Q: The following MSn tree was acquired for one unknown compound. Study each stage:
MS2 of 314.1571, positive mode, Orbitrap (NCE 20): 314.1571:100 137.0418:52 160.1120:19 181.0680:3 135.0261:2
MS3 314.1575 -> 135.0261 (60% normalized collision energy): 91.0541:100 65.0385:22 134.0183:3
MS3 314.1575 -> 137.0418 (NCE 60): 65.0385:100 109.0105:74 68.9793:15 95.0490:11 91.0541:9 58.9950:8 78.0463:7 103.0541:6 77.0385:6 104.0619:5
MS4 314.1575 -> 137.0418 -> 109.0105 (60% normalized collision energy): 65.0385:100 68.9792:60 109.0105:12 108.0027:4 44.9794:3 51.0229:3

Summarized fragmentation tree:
C19H24NOS+ -(C11H17NO)-> C8H7S+
C19H24NOS+ -(C11H15NO)-> C8H9S+ -(C2H4)-> C6H5S+
Q: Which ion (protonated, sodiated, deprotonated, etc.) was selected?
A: [M+H]+
Q: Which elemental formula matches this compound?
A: C19H23NOS
Q: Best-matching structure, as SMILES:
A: C(CN1CCc2ccccc2C1)OCCSc1ccccc1
